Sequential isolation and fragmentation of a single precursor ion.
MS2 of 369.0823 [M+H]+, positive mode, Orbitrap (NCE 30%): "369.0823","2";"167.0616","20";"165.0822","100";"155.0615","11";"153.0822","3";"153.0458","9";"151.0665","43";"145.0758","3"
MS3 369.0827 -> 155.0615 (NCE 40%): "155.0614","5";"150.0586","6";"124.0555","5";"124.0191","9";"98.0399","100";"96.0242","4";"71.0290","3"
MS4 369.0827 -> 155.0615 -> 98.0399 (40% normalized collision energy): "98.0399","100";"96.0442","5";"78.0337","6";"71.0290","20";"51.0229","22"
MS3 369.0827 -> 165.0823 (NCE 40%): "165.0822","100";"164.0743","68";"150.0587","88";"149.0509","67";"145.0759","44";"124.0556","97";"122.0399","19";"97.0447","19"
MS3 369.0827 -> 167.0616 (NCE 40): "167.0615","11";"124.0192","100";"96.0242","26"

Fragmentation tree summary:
C15H15F2N4O3S+ -(C8H7FN2O2S)-> C7H8FN2O+ -(C2H3NO)-> C5H5FN+
C15H15F2N4O3S+ -(C6H5FN2O3S)-> C9H10FN2+
C15H15F2N4O3S+ -(C7H7FN2O2S)-> C8H8FN2O+
1. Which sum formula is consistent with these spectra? C15H14F2N4O3S
2. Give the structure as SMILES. CN1c2ccc(F)cc2N(CCNC(=O)c2ccncc2F)S1(=O)=O
